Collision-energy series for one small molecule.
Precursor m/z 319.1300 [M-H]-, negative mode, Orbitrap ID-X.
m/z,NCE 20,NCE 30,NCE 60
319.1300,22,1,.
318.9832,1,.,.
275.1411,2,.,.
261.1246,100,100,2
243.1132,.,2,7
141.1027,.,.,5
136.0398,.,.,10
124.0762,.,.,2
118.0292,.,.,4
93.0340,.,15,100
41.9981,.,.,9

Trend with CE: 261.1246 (C14H17N2O3-) dominant early, 93.0340 (C6H5O-) dominant late.
{"fragments": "261.1246 C14H17N2O3-; 136.0398 C7H6NO2-; 93.0340 C6H5O-", "formula": "C16H20N2O5", "smiles": "NC(=O)C1CCCC(NC(=O)c2ccc(OCC(=O)O)cc2)C1"}
